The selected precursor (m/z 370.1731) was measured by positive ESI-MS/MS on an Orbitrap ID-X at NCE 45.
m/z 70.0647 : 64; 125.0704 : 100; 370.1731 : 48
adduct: [M+Na]+
neutral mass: 347.1845
formula: C18H25N3O4
fragments: 125.0704 C6H9N2O+; 70.0647 C4H8N+
groups: amide; urea; benzene ring; piperidine
smiles: CN(C)C(=O)N1CCC(CNC(=O)c2cccc3c2OCCO3)CC1
